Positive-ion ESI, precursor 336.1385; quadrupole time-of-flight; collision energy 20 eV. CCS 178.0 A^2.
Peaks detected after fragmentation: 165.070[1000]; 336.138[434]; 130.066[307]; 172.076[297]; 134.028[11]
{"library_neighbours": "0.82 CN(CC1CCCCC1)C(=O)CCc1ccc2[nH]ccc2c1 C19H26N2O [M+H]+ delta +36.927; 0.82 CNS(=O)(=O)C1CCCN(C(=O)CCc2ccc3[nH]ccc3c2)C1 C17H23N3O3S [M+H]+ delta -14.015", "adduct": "[M+H]+", "candidate_formulas": "C12H24ClF2NO5 (+0.3 ppm), C16H21N3O3S (+2.6 ppm), C13H20ClF2N5O (-3.6 ppm), C18H22ClNO3 (+7.2 ppm); 59 CHNOPSFCl formulas within 10 ppm", "formula": "C16H21N3O3S", "smiles": "c12ccc(CCC(=O)N3CCC(S(=O)(=O)NC)C3)cc1cc[nH]2"}
